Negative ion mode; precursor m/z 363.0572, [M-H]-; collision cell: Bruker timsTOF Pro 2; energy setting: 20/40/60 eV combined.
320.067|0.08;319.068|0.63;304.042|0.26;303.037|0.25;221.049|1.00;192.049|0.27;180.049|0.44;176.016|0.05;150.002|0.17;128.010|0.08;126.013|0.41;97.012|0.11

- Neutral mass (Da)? 364.0648
- From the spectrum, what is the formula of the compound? C17H17ClN2O3S
- MS2 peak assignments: 319.068 C16H16ClN2OS-; 221.049 C11H10ClN2O-; 180.049 C9H10NOS-
- Write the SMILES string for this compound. CN(Cc1csc(C(=O)O)c1)C1CCN(c2ccccc2Cl)C1=O
